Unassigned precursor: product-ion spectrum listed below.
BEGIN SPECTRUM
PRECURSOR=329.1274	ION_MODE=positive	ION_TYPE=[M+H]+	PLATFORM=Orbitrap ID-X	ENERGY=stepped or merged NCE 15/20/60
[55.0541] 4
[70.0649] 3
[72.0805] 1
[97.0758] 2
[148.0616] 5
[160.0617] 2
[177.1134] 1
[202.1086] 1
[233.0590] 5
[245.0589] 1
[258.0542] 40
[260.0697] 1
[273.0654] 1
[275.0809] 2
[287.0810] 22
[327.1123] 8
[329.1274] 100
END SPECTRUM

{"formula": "C16H17ClN6", "smiles": "Cn1ncc2c(Nc3cccc(Cl)c3)nc(N3CCCC3)nc21"}
